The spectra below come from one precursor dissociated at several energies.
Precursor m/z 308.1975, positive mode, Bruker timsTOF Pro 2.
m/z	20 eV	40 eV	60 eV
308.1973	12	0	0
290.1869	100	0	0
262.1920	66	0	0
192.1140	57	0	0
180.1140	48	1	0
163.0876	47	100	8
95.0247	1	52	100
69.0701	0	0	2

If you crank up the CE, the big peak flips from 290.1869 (C16H24N3O2+) to 95.0247 (C4H3N2O+).
ADDUCT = [M+H]+
FORMULA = C16H25N3O3
SMILES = CCC(CC)(CNC(=O)c1ccn(C2CCCC2)n1)C(=O)O
